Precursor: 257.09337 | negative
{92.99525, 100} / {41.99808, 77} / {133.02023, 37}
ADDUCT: [M-H]-
NEUTRAL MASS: 258.1004
FORMULA: C14H14N2O3
FRAGMENTS: 41.99808 CNO-
GROUPS: carboxylic acid; amide; benzene ring
SMILES: Cc1cc(NC(=O)c2cccn2C)ccc1C(=O)O
INSTRUMENT: Orbitrap ID-X
COLLISION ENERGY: 60% (normalized)
